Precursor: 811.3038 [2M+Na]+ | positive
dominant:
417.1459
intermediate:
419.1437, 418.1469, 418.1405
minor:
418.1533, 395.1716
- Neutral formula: C22H23ClN4O
- Instrument: Bruker timsTOF Pro 2
- Which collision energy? 20 eV
- CCS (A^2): 271.7
